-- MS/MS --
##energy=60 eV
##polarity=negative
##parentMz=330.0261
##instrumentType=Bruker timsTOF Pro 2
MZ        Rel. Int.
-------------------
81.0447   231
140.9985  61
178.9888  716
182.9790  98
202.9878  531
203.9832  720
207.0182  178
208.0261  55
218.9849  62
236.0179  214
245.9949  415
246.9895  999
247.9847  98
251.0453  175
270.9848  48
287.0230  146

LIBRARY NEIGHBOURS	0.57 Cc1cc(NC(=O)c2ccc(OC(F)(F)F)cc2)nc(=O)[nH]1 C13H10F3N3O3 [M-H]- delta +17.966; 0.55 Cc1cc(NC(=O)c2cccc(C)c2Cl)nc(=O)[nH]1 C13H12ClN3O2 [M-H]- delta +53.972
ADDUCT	[M-H]-
FORMULA	C13H9ClF3N3O2
PRECURSOR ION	C13H8ClF3N3O2-
SMILES	FC(F)(F)c1cc(Cl)cc(C(=O)Nc2cc(C)[nH]c(=O)n2)c1
